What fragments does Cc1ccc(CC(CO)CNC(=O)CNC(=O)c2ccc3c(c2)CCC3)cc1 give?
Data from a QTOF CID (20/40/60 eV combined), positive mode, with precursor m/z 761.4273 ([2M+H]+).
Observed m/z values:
m=145.0656 i=31 = C10H9O+
m=145.1017 i=6 = C11H13+
m=180.1391 i=99 = C11H18NO+
m=202.0872 i=12 = C12H12NO2+
m=219.1497 i=9 = C13H19N2O+
m=363.2063 i=25 = C23H27N2O2+
m=381.2180 i=100 = C23H29N2O3+
CCS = 278.2
